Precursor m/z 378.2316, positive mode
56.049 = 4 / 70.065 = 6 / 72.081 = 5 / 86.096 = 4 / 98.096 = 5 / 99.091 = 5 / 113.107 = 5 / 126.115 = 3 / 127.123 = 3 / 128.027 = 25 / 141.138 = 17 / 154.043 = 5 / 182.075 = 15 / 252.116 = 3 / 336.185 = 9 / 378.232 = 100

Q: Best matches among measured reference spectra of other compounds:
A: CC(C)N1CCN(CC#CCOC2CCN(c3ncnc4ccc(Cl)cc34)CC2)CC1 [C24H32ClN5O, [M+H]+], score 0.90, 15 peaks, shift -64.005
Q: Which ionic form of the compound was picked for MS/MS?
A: [M+H]+
Q: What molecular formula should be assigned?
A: C19H31N5OS
Q: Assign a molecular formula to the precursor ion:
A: C19H32N5OS+
Q: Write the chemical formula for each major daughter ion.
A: 182.075 C8H12N3S+; 141.138 C8H17N2+; 128.027 C4H6N3S+
Q: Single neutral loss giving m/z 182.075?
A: C11H20N2O
Q: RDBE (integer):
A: 7
Q: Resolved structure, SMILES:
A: C1CN(C(C)C)CCN1CC#CCOC1CCN(c2nnc(C)s2)CC1
Q: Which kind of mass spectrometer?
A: Orbitrap ID-X
Q: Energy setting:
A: stepped or merged NCE 20/45/60
